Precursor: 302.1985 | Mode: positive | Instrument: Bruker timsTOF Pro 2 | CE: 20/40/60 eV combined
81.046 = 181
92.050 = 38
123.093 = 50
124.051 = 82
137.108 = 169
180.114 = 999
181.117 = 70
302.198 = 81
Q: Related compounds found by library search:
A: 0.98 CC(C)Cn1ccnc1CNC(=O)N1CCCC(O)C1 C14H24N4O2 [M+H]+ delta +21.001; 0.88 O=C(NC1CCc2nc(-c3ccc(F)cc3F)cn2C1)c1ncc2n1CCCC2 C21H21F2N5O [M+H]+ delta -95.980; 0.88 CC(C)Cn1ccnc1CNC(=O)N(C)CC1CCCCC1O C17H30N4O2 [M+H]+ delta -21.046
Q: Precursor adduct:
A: [M+H]+
Q: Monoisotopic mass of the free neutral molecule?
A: 301.1903
Q: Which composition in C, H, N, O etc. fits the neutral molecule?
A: C16H23N5O
Q: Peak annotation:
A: 180.114 C9H14N3O+; 137.108 C8H13N2+; 124.051 C5H6N3O+; 123.093 C7H11N2+; 81.046 C4H5N2+
Q: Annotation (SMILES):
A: CC(C)Cn1ccnc1CNC(=O)N(C)Cc1ccncc1
Q: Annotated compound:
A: 1-methyl-3-{[1-(2-methylpropyl)-1H-imidazol-2-yl]methyl}-1-[(pyridin-4-yl)methyl]urea
